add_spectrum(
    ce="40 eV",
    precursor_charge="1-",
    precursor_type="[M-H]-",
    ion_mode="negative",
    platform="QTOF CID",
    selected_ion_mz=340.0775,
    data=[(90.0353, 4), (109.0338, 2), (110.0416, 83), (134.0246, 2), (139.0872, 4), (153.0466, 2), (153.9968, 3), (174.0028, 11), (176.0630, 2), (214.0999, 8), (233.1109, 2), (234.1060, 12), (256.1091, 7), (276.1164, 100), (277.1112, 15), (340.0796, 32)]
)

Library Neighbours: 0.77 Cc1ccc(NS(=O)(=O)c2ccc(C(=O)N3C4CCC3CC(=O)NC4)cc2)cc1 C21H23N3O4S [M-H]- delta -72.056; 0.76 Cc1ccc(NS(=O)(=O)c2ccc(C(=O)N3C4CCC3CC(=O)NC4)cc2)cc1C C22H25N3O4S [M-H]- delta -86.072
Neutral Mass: 341.0846
Candidate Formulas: C14H16FN3O4S (+0.6 ppm), C9H20ClN7OS2 (-3.4 ppm), C12H21FNO5PS (-4.2 ppm); 83 CHNOPSFCl formulas within 10 ppm
Formula: C14H16FN3O4S
Fragments: 174.0028 C6H5FNO2S-; 153.9968 C6H4NO2S-; 139.0872 C7H11N2O-; 110.0416 C6H5FN-; 90.0353 C6H4N-
Smiles: c1c(S(N)(=O)=O)ccc(C(=O)N2C3CCC2CC(=O)NC3)c1F
Name: 3-fluoro-4-{4-oxo-3,9-diazabicyclo[4.2.1]nonane-9-carbonyl}benzene-1-sulfonamide
